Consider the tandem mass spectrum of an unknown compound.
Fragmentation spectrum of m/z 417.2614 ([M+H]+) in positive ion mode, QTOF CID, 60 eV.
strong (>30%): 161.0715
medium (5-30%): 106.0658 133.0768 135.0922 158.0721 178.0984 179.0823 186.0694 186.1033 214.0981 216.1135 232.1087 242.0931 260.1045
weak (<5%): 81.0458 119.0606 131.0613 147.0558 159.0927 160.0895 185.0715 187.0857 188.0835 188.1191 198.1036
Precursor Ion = C21H33N6O3+
Formula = C21H32N6O3
Groups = amide; pyrazole
Smiles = c1(C(=O)NC(C)C)cnn2c1CC(CNC(=O)CCc1nc(C(C)(C)C)no1)CC2
